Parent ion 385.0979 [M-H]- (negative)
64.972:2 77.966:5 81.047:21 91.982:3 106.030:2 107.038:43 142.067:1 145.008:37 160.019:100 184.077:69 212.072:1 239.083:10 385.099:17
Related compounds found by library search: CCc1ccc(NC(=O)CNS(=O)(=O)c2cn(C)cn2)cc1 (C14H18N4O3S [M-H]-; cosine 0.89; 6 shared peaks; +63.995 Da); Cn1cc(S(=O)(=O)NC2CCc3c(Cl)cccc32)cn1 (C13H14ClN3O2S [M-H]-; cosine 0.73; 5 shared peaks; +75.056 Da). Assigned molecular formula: C18H18N4O4S. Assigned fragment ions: 239.083 C14H11N2O2-; 184.077 C12H10NO-; 145.008 C4H5N2O2S-; 91.982 CH2NO2S-; 81.047 C4H5N2-; 77.966 NO2S-. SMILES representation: C(NS(=O)(=O)c1cn(C)cn1)C(=O)Nc1ccc(Oc2ccccc2)cc1. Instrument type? Bruker timsTOF Pro 2. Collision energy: 40 eV. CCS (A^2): 199.9.
